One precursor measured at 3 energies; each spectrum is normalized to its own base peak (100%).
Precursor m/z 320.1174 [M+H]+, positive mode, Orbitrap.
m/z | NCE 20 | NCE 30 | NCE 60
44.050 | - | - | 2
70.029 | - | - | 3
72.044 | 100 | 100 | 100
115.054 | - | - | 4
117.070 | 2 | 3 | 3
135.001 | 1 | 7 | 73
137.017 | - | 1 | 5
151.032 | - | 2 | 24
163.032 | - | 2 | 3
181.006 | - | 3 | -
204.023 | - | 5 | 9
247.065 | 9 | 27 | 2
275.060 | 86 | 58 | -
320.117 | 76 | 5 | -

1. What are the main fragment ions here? 275.060 C12H11N4O2S+, 247.065 C11H11N4OS+, 135.001 C6H3N2S+, 72.044 C3H6NO+
2. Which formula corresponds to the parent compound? C14H17N5O2S
3. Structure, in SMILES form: c12sccc1ncnc2C(=O)N1CCN(C(=O)N(C)C)CC1
